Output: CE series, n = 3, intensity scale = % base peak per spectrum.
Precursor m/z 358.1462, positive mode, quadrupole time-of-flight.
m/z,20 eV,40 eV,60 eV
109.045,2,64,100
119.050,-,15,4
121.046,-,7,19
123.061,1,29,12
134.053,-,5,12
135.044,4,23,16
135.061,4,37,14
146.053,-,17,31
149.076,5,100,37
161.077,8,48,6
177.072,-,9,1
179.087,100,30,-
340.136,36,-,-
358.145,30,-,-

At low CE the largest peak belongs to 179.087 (C11H12FO+); by high CE, 109.045 (C7H6F+) is largest.
{"adduct": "[M+H]+", "fragments": "340.136 C20H19FNO3+, 179.087 C11H12FO+, 161.077 C11H10F+, 149.076 C10H10F+, 146.053 C10H7F+, 135.061 C9H8F+, 135.044 C8H7O2+, 134.053 C9H7F+", "formula": "C20H20FNO4", "smiles": "O=C(O)c1cccc(CNC(=O)C2(c3cccc(F)c3)CCOCC2)c1"}
